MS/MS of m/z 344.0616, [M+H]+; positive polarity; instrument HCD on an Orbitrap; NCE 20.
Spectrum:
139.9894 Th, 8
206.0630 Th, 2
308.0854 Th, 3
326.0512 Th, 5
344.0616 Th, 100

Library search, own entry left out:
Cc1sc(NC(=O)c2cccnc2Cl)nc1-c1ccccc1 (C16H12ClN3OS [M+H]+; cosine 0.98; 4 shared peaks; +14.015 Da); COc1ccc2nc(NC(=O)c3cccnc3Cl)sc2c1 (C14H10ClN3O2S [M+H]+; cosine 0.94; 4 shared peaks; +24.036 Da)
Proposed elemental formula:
C17H14ClN3OS
Determine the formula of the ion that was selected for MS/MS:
C17H15ClN3OS+
RDBE:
12
What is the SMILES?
Cc1ccc(-c2csc(NC(=O)c3cccnc3Cl)n2)c(C)c1
